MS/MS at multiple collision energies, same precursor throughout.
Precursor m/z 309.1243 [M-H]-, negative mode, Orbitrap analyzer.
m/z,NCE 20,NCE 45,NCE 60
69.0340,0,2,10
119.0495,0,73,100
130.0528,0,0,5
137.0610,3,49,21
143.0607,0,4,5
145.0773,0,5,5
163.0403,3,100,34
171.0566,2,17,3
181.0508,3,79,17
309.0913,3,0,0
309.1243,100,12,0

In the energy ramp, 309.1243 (C18H17N2O3-) starts as the base peak and 119.0495 (C8H7O-) ends as it.
Major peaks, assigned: 171.0566 C10H7N2O-; 163.0403 C9H7O3-; 137.0610 C8H9O2-; 119.0495 C8H7O-
What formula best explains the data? C18H18N2O3
Annotated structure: CCc1cc(C(=O)Cc2nc3ccccc3n2C)c(O)cc1O
